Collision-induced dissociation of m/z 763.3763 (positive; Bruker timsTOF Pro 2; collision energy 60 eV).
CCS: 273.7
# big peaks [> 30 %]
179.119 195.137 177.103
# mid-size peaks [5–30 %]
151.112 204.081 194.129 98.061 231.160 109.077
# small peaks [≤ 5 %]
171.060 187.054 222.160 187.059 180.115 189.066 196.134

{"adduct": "[2M+H]+", "formula": "C17H27N5O3S", "smiles": "CCn1cc(C2OCCCC2NS(=O)(=O)c2cn(CC(C)C)cn2)cn1"}
